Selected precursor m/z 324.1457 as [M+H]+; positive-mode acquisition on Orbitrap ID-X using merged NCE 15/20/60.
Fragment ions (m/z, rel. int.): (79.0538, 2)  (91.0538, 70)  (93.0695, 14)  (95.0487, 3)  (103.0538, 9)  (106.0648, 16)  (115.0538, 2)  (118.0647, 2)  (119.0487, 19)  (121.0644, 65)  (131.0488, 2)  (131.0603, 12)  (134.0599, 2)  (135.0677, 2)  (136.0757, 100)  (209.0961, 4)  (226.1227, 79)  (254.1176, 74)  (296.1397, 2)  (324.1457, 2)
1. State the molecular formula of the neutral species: C17H17N5O2
2. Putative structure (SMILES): O=C(NCCc1ccc(O)cc1)C(c1ccccc1)n1cnnn1
